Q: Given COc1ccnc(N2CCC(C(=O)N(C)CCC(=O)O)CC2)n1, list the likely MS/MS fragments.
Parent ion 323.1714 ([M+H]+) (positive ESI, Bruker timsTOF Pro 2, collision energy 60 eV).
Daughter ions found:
**Strong (30-100%)** 109.040 [C5H5N2O+],138.066 [C6H8N3O+],164.083 [C8H10N3O+]
**Medium (5-30%)** 82.029 [C4H4NO+],95.060,150.067 [C7H8N3O+],176.082 [C9H10N3O+],192.113 [C10H14N3O+]
